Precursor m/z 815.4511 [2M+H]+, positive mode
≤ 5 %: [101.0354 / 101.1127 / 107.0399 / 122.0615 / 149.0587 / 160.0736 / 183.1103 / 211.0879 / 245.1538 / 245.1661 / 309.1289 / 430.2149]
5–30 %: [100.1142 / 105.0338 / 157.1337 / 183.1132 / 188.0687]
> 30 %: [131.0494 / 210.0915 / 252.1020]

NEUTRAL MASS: 407.2209
FORMULA: C24H29N3O3
FRAGMENTS: 252.1020 C16H14NO2+; 210.0915 C14H12NO+; 188.0687 C11H10NO2+; 183.1132 C9H15N2O2+; 157.1337 C8H17N2O+; 131.0494 C9H7O+; 122.0615 C7H8NO+; 105.0338 C7H5O+
SMILES: O=C(CC(NC(=O)c1ccccc1)c1ccccc1)NCC(=O)NC1CCCCC1
INSTRUMENT: Bruker timsTOF Pro 2
COLLISION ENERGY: 60 eV
CCS: 283.5
